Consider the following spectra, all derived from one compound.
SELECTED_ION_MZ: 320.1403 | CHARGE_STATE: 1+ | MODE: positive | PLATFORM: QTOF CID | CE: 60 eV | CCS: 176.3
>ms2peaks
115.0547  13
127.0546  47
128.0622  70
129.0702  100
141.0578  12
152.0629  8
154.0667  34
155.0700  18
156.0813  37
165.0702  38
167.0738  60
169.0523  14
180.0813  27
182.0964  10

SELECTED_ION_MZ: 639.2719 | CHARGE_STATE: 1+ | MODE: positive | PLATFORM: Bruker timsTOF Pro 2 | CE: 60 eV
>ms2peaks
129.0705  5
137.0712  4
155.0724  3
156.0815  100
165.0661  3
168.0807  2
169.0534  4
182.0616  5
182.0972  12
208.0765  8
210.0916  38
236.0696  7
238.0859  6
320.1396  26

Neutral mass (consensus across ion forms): 319.1330 from 320.1403 as [M+H]+; 319.1323 from 639.2719 as [2M+H]+
{"formula": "C19H17N3O2", "fragments": "from the [M+H]+ precursor, 167.0738 C12H9N+; 165.0702 C13H9+; 129.0702 C10H9+; 128.0622 C10H8+; 127.0546 C10H7+", "smiles": "O=C1CC(c2nc(C3CC3)no2)CN1c1cccc2ccccc12"}
